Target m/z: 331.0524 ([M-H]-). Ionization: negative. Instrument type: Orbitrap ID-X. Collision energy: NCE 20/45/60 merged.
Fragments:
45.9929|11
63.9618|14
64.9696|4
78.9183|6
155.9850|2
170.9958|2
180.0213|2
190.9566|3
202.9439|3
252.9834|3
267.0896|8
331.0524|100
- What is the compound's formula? C13H17ClN2O4S
- IHD? 6
- Structure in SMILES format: CC1CCC(NS(=O)(=O)c2ccc(Cl)c([N+](=O)[O-])c2)CC1
- Known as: 4-chloro-N-(4-methylcyclohexyl)-3-nitrobenzenesulfonamide
